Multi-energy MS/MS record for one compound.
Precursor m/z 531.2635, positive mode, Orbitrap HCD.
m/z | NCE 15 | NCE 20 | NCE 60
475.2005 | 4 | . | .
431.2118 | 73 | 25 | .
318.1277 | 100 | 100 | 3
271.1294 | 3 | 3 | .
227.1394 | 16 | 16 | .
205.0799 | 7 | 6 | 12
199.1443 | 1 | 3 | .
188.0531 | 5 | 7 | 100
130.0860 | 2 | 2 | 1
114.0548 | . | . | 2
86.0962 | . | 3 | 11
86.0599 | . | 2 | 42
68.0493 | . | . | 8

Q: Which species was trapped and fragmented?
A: [M+H]+
Q: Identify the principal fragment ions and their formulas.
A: 431.2118 C22H31N4O3S+; 227.1394 C11H19N2O3+; 205.0799 C11H13N2S+; 188.0531 C11H10NS+; 86.0962 C5H12N+; 86.0599 C4H8NO+
Q: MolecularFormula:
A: C27H38N4O5S
Q: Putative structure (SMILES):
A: Cc1ncsc1-c1ccc(CNC(=O)C2CC(O)CN2C(=O)C(NC(=O)OC(C)(C)C)C(C)(C)C)cc1
Q: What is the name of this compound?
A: (S,R,S)-AHPC-Boc
